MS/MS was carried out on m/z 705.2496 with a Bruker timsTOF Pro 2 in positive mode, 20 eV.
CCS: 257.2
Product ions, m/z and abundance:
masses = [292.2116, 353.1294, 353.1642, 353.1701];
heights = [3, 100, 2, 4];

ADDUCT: [2M+H]+
FORMULA: C15H20N4O4S
RDBE: 8
